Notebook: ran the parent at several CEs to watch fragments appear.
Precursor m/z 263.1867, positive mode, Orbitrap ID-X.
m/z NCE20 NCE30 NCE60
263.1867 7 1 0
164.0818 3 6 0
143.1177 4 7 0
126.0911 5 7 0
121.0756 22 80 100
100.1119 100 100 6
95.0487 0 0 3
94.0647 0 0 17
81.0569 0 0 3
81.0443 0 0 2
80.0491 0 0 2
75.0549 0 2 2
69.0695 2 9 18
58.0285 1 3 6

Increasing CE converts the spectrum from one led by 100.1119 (C6H14N+) to one led by 121.0756 (C7H9N2+).
Question: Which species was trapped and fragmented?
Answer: [M+H]+
Question: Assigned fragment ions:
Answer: 121.0756 C7H9N2+; 100.1119 C6H14N+; 94.0647 C6H8N+; 69.0695 C5H9+
Question: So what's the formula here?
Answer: C14H22N4O
Question: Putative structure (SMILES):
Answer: CN(C(=O)NC1CCc2cn[nH]c2C1)C1CCCC1
